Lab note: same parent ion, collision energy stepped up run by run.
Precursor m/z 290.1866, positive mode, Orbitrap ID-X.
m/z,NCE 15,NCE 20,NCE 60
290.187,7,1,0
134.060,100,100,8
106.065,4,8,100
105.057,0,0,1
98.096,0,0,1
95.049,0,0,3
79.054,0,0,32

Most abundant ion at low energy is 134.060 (C8H8NO+); at high energy it is 106.065 (C7H8N+).
Adduct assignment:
[M+H]+
Formula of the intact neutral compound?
C16H23N3O2
Putative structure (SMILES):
CC(=O)N1CCC(CNC(=O)c2cc[nH]c2C2CC2)CC1
